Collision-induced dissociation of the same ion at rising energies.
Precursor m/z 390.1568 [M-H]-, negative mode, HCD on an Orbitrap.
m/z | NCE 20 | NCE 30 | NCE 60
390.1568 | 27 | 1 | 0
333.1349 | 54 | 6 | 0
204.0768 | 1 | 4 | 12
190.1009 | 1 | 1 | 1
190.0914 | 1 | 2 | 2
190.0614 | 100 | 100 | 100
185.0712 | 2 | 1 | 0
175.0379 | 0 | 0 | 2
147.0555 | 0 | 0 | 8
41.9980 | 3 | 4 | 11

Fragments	204.0768 C10H10N3O2-; 190.0614 C9H8N3O2-; 41.9980 CNO-
Formula	C21H21N5O3
Name	N-[2-(1H-INDOL-3-YL)ETHYL]-1,3,7-TRIMETHYL-2,4-DIOXO-1H,2H,3H,4H-PYRIDO[2,3-D]PYRIMIDINE-5-CARBOXAMIDE
Smiles	c12ccccc1c(CCNC(=O)c1cc(C)nc3c1c(=O)n(C)c(=O)n3C)c[nH]2
